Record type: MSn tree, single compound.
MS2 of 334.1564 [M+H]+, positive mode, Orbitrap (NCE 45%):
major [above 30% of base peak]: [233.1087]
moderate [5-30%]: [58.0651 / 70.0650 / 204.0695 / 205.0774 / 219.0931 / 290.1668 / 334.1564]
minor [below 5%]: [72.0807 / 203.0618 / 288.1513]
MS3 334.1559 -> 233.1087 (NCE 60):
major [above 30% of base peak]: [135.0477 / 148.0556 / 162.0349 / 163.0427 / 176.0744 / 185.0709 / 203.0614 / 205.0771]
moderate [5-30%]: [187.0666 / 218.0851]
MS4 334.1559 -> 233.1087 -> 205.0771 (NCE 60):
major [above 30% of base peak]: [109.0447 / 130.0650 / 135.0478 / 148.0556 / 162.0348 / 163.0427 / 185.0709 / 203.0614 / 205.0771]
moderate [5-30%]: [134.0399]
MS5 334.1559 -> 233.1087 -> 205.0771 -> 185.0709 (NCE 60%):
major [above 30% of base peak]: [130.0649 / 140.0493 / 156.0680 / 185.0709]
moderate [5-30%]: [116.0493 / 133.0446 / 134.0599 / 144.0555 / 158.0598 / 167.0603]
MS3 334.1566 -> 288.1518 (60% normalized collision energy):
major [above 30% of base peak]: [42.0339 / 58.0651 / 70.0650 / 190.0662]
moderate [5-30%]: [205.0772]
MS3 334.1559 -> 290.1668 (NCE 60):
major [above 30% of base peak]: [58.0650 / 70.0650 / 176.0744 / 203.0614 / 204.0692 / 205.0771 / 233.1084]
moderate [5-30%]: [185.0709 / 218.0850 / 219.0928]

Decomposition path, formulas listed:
C17H21FN3O3+ -(C4H7NO2)-> C13H14FN2O+ -(C2H4)-> C11H10FN2O+ -(FH)-> C11H9N2O+
C17H21FN3O3+ -(CH2O2)-> C16H19FN3O+
C17H21FN3O3+ -(CO2)-> C16H21FN3O+
{"formula": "C17H20FN3O3", "class": "Quinolines and derivatives / Quinoline carboxylic acids", "smiles": "CCn1cc(C(=O)O)c(=O)c2cc(F)c(N3CCN(C)CC3)cc21", "name": "Pefloxacin"}
